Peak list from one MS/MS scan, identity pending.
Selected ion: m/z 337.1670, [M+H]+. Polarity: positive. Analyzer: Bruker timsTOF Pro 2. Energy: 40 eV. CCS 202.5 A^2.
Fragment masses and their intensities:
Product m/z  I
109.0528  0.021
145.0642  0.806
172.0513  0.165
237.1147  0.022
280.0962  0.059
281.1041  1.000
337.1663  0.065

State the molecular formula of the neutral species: C19H20N4O2
functional_groups: amide; benzene ring
Canonical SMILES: c1cc(NC(=O)c2ccc(-n3cnnc3)cc2)ccc1OC(C)CC
